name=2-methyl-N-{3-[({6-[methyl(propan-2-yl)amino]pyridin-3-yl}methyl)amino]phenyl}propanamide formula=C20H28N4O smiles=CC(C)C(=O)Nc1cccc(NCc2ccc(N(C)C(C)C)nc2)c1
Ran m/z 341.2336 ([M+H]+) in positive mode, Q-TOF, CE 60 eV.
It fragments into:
TALL | 121.076
MEDIUM | 93.057	94.065	107.061	109.077	105.045	92.050	80.050
SHORT | 106.052	163.124
Collision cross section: 183.1
